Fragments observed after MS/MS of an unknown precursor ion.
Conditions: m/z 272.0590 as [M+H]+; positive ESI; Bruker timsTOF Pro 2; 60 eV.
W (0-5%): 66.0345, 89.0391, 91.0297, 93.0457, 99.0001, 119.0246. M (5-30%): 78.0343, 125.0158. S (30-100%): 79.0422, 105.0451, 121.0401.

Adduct [M+H]+ -> M = 272.0590 - 1.0073 = 271.0517 Da
Formula: C14H10ClN3O, +1.8 ppm, RDBE 11 (one of 31 candidates at 10 ppm).
Major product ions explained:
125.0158 C7H6Cl+, loss of C7H5N3O; chlorobenzyl
89.0391 C7H5+, loss of C7H6ClN3O
79.0422 C5H5N+, loss of C9H6ClN2O
78.0343 C5H4N+, loss of C9H7ClN2O
Interpreted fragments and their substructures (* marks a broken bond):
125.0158 *c1ccc(C)c(Cl)c1
89.0391 *c1ccc(C)c(*)c1
79.0422 *c1ccncc1
78.0343 *c1ccncc1
So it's Cc1ccc(-c2nc(-c3ccncc3)no2)cc1Cl, which fits C14H10ClN3O.
Caveat: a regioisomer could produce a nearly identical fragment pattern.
